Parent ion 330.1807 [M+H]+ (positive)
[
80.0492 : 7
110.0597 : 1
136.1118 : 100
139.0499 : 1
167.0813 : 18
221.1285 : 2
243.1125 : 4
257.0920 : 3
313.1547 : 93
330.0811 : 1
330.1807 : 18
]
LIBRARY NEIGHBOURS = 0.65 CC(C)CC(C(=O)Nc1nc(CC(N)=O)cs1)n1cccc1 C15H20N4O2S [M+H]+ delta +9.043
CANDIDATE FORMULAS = C15H27ClF3NO (+0.3 ppm), C13H24ClN7O (+1.0 ppm), C18H23N3O3 (-1.6 ppm); 17 CHNOPSFCl formulas within 5 ppm
FORMULA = C18H23N3O3
FRAGMENTS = 313.1547 C18H21N2O3+, 257.0920 C14H13N2O3+, 243.1125 C14H15N2O2+, 167.0813 C8H11N2O2+, 136.1118 C9H14N+, 80.0492 C5H6N+
SMILES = COc1ccc(C(N)=O)cc1NC(=O)C(CC(C)C)n1cccc1
INSTRUMENT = Orbitrap ID-X
COLLISION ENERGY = 15% (normalized)
